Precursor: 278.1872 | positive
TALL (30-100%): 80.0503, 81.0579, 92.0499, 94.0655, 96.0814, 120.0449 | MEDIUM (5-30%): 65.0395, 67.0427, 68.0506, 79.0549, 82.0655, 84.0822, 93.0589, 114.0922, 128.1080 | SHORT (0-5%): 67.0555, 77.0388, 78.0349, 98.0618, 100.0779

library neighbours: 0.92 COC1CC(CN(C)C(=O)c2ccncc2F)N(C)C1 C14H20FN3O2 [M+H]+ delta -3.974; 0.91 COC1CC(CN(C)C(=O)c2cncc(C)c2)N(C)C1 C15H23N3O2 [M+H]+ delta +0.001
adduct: [M+H]+
formula: C15H23N3O2
smiles: COC1CC(CN(C)C(=O)Cc2cccnc2)N(C)C1
name: N-{[(2S,4S)-4-methoxy-1-methylpyrrolidin-2-yl]methyl}-N-methyl-2-(pyridin-3-yl)acetamide
instrument: Bruker timsTOF Pro 2
collision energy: 60 eV
